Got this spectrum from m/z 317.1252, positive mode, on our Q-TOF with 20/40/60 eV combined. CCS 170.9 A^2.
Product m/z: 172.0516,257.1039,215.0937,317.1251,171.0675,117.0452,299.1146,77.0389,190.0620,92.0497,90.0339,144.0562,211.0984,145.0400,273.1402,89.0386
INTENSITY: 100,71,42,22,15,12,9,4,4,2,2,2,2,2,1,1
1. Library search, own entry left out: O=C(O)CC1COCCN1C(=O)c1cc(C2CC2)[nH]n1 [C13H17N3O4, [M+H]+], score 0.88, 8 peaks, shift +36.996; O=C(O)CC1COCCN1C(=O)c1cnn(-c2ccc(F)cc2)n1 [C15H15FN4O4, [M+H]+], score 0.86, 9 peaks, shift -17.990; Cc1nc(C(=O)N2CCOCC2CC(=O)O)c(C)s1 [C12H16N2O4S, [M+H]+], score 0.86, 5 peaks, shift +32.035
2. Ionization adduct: [M+H]+
3. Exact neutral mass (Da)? 316.1172
4. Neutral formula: C15H16N4O4
5. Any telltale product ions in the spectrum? 77.0389 = phenyl
6. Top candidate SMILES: O=C(O)CC1COCCN1C(=O)c1ncn(-c2ccccc2)n1
